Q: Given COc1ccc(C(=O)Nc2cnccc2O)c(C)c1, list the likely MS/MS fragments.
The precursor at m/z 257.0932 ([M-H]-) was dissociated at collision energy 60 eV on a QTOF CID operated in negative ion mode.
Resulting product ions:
STRONG, above 30% of base peak | 108.033
MEDIUM, 5-30% | 81.023 135.020
WEAK, below 5% | 106.042
CCS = 162.1
